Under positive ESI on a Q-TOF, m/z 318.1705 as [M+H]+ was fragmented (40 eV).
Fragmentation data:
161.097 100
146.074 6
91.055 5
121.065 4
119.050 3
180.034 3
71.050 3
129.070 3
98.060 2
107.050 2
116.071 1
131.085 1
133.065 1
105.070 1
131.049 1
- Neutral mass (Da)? 317.1627
- Proposed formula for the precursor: C18H24NO4+
- MS2 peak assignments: 161.097 C11H13O+; 146.074 C10H10O+; 91.055 C7H7+
- m/z 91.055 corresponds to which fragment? C7H7+
- Product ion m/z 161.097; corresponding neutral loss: C7H11NO3
- Are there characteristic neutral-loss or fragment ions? 91.055 = benzyl/tropylium
- Deduce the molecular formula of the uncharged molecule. C18H23NO4
- Ring/double-bond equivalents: 8
- Which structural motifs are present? carboxylic acid, amide, methoxy, benzene ring, pyrrolidine
- Structure, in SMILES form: C1CN(C(=O)CC2CCCc3cc(OC)ccc32)CC1C(=O)O
